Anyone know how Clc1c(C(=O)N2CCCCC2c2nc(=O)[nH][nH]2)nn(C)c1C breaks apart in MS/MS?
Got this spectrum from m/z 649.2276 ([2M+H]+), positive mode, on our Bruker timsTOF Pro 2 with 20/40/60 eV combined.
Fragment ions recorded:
(137.061 2) (152.083 3) [C7H10N3O+]
(157.016 29) [C6H6ClN2O+] (240.089 3)
(325.118 100) [C13H18ClN6O2+]
